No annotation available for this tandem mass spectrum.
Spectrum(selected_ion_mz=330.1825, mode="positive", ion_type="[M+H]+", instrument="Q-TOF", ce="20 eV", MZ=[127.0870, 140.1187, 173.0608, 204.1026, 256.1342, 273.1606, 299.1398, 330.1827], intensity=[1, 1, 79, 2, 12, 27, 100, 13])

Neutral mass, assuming [M+H]+: 330.1825 - 1.0073 = 329.1752 Da.
Note: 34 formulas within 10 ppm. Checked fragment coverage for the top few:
C11H29ClN5O2P +1.5 ppm, 98%
C11H23N9OS +1.8 ppm, 100%
C9H25FN7O3P +3.6 ppm, 100%
C18H23N3O3 +3.9 ppm, 100%
C13H24ClN7O +6.5 ppm, 100%
Tie-break: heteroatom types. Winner C18H23N3O3 (+3.9 ppm, RDBE 9); runner-up C11H23N9OS needs more element kinds.
Taking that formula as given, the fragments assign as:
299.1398 C17H19N2O3+, loss of methylamine (CH5N)
273.1606 C16H21N2O2+, loss of C2H3NO
256.1342 C16H18NO2+, loss of C2H6N2O
173.0608 C11H9O2+, loss of C7H15N3O
Which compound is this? 1-[1-(5-ethyl-1-benzofuran-3-carbonyl)piperidin-4-yl]-3-methylurea, C18H23N3O3, SMILES CCc1ccc2occ(C(=O)N3CCC(NC(=O)NC)CC3)c2c1.
